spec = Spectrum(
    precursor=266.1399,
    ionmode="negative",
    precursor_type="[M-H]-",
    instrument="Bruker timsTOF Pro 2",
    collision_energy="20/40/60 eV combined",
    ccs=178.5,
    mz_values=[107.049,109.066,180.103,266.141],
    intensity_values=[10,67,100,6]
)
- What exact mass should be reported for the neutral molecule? 267.1471
- Formula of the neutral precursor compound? C14H21NO4
- Detected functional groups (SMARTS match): carboxylic acid, amide, furan
- SMILES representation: C(=O)(O)C(C)CN(CC)C(=O)c1oc(CC)cc1C
